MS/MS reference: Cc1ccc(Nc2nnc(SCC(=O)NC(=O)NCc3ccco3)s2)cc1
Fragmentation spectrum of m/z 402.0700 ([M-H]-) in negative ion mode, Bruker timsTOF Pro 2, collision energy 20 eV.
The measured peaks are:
89.948 ... 0.03, 130.008 ... 0.48, 131.062 ... 0.37, 163.033 ... 0.02, 171.963 ... 0.03 = C4H2N3OS2-, 205.056 ... 0.07, 212.026 ... 0.17, 213.034 ... 0.05 = C8H9N2O3S-, 221.009 ... 0.56, 245.050 ... 0.12, 262.012 ... 1.00 = C11H8N3OS2-, 279.038 ... 0.56 = C11H11N4OS2-, 402.071 ... 0.07 = C17H16N5O3S2-
CCS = 202.3
